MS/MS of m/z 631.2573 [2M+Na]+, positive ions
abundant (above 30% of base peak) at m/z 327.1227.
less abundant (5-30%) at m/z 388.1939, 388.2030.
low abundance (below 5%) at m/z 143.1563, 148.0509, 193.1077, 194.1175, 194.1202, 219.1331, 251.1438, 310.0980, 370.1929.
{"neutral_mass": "304.1336", "formula": "C15H17FN4O2", "fragments": "327.1227 C15H17FN4NaO2+", "smiles": "Cc1cc(C(=O)NCC(Cc2ccc(F)cc2)C(N)=O)[nH]n1", "name": "2-[(4-fluorophenyl)methyl]-3-[(3-methyl-1H-pyrazol-5-yl)formamido]propanamide", "instrument": "Bruker timsTOF Pro 2", "collision_energy": "60 eV", "ccs": "256.3"}
